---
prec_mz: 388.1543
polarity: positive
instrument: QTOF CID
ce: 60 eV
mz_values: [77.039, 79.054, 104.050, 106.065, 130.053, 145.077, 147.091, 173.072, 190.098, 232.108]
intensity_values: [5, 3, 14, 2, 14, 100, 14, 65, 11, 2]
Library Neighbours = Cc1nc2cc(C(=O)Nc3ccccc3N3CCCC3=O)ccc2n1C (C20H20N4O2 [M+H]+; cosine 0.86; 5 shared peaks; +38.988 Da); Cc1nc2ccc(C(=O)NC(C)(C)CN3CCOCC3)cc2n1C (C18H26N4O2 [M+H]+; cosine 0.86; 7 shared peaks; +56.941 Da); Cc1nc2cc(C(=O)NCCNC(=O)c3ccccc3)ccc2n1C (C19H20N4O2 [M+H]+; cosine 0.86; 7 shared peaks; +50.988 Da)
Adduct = [M+H]+
Neutral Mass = 387.1462
Candidate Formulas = C14H19F2N7O4 (+0.9 ppm), C11H24Cl2FN9O (+1.4 ppm), C19H22ClN5O2 (+2.1 ppm), C14H24F3N3O4S (+7.9 ppm), C20H25N3OS2 (+8.1 ppm); 98 CHNOPSFCl formulas within 10 ppm
Formula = C19H22ClN5O2
Fragments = 190.098 C10H12N3O+, 173.072 C10H9N2O+, 147.091 C9H11N2+, 145.077 C9H9N2+, 130.053 C8H6N2+, 104.050 C7H6N+, 77.039 C6H5+
Smiles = Cc1nc2ccc(C(=O)NC3CC(Cn4cc(Cl)cn4)CC3O)cc2n1C
